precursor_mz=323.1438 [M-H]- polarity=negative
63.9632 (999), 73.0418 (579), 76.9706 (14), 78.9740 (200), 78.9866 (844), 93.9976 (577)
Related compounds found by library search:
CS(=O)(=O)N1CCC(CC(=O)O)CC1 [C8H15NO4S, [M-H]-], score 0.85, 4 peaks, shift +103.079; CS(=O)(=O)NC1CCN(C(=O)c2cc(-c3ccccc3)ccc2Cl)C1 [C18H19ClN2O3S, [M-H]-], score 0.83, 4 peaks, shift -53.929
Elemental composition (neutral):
C16H24N2O3S
Structure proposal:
CC(C)c1ccc2c(c1)C(NC(=O)CNS(C)(=O)=O)CCC2
Instrument:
Bruker timsTOF Pro 2
Collision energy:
60 eV
Collision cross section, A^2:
178.6
